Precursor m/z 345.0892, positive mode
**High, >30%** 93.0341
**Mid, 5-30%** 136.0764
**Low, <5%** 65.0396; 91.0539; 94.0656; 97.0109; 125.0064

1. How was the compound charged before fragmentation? [M+H]+
2. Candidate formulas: C23H11F3 (+1.9 ppm), C15H15F3N2O2S (+3.7 ppm), C9H17FN4O7S (+5.0 ppm); 104 CHNOPSFCl formulas within 10 ppm
3. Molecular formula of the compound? C15H15F3N2O2S
4. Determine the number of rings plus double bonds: 8
5. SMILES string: O=C(C#CC1CC1)NCCN=S(=O)(c1ccccc1)C(F)(F)F
6. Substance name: 3-cyclopropyl-N-(2-{[oxo(phenyl)(trifluoromethyl)-lambda6-sulfanylidene]amino}ethyl)prop-2-ynamide
7. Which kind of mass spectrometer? Bruker timsTOF Pro 2
8. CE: 60 eV
9. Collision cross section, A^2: 175.3
